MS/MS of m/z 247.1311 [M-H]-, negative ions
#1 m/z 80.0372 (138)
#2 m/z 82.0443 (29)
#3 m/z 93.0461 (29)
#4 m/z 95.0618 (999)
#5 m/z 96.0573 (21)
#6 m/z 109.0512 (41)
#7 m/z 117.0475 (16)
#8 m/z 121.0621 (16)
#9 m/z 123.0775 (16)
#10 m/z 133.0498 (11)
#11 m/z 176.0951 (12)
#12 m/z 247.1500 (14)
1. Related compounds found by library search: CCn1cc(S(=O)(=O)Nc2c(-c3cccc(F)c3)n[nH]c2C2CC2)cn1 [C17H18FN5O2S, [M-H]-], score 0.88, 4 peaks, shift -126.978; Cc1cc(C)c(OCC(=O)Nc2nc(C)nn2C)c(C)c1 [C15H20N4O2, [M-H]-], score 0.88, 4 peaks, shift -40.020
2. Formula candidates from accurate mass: C11H16N6O (-0.7 ppm), C16H18F2 (+2.9 ppm), C6H16F4N6 (+4.5 ppm), C8H17FN6O2 (-5.3 ppm), C9H21N4O2P (-7.4 ppm); 10 CHNOPSFCl formulas within 10 ppm
3. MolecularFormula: C11H16N6O
4. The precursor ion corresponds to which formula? C11H15N6O-
5. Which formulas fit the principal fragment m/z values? 109.0512 C4H5N4-, 95.0618 C5H7N2-, 80.0372 C4H4N2-
6. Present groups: amide; pyrazole
7. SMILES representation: CCc1cc(C(=O)NCc2nnc(C)n2C)[nH]n1
8. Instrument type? Bruker timsTOF Pro 2
9. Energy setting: 40 eV
10. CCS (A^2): 162.7
